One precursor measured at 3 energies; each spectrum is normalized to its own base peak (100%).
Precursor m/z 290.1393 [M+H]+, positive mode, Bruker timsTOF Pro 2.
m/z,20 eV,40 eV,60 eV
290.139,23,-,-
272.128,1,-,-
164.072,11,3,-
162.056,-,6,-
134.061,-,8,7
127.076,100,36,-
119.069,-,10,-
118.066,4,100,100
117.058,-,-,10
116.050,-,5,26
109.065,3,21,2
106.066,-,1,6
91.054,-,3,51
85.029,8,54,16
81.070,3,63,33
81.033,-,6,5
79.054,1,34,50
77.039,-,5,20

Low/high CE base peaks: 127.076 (C7H11O2+) / 118.066 (C8H8N+).
fragments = 164.072 C9H10NO2+, 127.076 C7H11O2+, 118.066 C8H8N+, 117.058 C8H7N+, 116.050 C8H6N+, 109.065 C7H9O+, 91.054 C7H7+, 85.029 C4H5O2+
formula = C16H19NO4
smiles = O=C(O)C1CN(C(=O)CCC2CCCO2)c2ccccc21
